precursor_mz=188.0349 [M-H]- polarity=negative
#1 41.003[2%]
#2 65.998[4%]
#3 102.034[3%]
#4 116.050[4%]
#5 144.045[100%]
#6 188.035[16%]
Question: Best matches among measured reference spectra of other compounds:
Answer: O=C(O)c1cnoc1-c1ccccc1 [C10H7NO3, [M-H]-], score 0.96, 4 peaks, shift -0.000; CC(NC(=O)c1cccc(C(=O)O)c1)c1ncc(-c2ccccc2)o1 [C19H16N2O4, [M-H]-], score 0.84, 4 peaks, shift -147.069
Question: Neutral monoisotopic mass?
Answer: 189.0426
Question: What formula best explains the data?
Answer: C10H7NO3
Question: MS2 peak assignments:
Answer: 144.045 C9H6NO-; 116.050 C8H6N-
Question: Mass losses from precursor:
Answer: CO2 (carbon dioxide) to 144.045
Question: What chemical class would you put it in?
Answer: Quinolines and derivatives / Quinoline carboxylic acids
Question: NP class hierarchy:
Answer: Alkaloids; Anthranilic acid alkaloids; Acridone alkaloids
Question: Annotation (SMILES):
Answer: O=C(O)c1cc(=O)c2ccccc2[nH]1
Question: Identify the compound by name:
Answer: kynurenic acid
Question: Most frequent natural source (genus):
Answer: Homo
Question: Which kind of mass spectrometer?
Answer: Orbitrap ID-X
Question: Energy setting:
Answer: merged NCE 15/20/60
